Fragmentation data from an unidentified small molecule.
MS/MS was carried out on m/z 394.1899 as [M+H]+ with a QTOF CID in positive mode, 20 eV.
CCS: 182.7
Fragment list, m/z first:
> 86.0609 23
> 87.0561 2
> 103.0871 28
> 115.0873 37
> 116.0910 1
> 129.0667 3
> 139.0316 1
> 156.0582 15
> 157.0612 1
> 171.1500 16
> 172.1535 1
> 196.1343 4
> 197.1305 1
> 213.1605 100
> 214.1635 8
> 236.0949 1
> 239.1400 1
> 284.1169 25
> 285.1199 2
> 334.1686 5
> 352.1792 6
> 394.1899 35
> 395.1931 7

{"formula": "C20H28ClN3O3", "smiles": "CC(=O)N1CCN(C(=O)NCCc2cccc(Cl)c2)CCC12CCOCC2"}
